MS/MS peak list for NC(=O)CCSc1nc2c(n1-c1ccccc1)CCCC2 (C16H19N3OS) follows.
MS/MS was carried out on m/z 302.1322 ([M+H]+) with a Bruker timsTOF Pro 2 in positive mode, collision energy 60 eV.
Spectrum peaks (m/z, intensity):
INTERMEDIATE: 79.0540 94.0654 121.0102 143.0735 157.0895 170.0973 199.1234
DOMINANT: 77.0392 104.0498 107.0605 130.0659 144.0809 169.0763 170.0832 172.1123 197.1077 203.0646 231.0947
